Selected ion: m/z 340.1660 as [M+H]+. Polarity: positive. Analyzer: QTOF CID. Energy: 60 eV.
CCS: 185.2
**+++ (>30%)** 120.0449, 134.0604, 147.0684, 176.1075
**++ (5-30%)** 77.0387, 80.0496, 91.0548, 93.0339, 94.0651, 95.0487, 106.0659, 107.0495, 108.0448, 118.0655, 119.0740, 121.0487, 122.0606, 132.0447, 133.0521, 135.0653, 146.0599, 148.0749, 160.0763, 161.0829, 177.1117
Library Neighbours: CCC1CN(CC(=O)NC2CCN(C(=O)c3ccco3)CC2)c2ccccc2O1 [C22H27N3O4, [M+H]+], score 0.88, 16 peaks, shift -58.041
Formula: C19H21N3O3
Fragments: 176.1075 C11H14NO+; 160.0763 C10H10NO+; 147.0684 C9H9NO+; 134.0604 C8H8NO+; 120.0449 C7H6NO+
Smiles: c1(NC(=O)CN2CC(CC)Oc3ccccc32)ccccc1C(N)=O
